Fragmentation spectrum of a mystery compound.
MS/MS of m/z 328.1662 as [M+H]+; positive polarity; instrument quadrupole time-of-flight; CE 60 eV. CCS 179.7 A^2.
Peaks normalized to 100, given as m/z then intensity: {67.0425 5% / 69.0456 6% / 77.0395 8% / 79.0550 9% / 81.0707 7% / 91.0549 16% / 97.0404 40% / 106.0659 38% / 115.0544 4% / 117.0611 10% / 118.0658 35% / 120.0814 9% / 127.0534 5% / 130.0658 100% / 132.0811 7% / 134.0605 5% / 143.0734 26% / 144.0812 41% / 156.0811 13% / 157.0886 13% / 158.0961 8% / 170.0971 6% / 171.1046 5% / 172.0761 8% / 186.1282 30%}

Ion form [M+H]+; neutral M computed as 328.1662 - 1.0073 = 327.1589.
Mass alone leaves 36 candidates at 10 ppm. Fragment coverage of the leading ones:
C18H21N3O3 +1.9 ppm, 97%
C12H22N7O2P +5.1 ppm, 97%
C11H18FN9O2 +6.6 ppm, 97%
C13H19F2N7O -9.1 ppm, 97%
C16H20F3N3O +9.4 ppm, 97%
Coverage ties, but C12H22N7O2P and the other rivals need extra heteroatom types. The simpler C18H21N3O3 is right (+1.9 ppm; RDBE 10).
Main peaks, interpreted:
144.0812 C10H10N+, loss of C8H12N2O3
130.0658 C9H8N+, loss of C9H14N2O3
118.0658 C8H8N+, loss of C10H14N2O3
106.0659 C7H8N+, loss of C11H14N2O3
97.0404 C4H5N2O+, loss of C14H17NO2
Annotation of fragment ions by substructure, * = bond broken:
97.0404 *Cc1nc(C)no1
Result: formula C18H21N3O3, SMILES c1(C)noc(COCC(=O)N2CC3(CCCC3)c3ccccc32)n1
